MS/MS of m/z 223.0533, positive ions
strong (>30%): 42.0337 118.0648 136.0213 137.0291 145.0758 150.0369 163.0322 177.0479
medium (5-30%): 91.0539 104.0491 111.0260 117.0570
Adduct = [M+H]+
Formula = C10H10N2O2S
Name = 4-methyl-5-(1-methyl-1H-pyrazol-4-yl)thiophene-2-carboxylic acid
Smiles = Cc1cc(C(=O)O)sc1-c1cnn(C)c1
Instrument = Orbitrap ID-X
Collision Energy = NCE 60%
